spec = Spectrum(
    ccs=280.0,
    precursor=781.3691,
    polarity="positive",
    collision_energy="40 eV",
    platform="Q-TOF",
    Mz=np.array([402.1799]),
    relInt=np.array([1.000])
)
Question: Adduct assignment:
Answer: [2M+Na]+
Question: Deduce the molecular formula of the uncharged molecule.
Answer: C22H25N3O3
Question: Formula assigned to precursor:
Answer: C44H50N6NaO6+
Question: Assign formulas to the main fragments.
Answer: 402.1799 C22H25N3NaO3+
